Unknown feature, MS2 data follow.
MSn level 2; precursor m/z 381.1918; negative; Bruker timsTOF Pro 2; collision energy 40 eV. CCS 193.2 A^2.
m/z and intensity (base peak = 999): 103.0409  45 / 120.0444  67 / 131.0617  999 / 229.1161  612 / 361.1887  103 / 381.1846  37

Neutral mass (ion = [M-H]-): 381.1918 + 1.0073 = 382.1991 Da.
61 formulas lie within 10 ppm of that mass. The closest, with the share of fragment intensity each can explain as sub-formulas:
C14H23FN10O2 +0.3 ppm, 100%
C21H29ClF2N2 +0.9 ppm, 100%
C19H25F3N4O +2.7 ppm, 100%
Tie-break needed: C19H25F3N4O = C14H23FN10O2 on fragment coverage. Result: C19H25F3N4O (+2.7 ppm, RDBE 8).
Fragment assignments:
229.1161 C11H15F2N2O-, loss of C8H9FN2
131.0617 C8H7N2-, loss of C11H17F3N2O
120.0444 C7H6NO-, loss of C12H18F3N3
Which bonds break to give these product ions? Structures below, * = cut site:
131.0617 *c1nc2ccccc2n1C
The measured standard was N-[2-(1-methyl-1H-1,3-benzodiazol-2-yl)propan-2-yl]-1-(2,2,2-trifluoroethyl)piperidine-3-carboxamide (C19H25F3N4O), SMILES C1C(C(=O)NC(C)(C)c2nc3ccccc3n2C)CCCN1CC(F)(F)F.
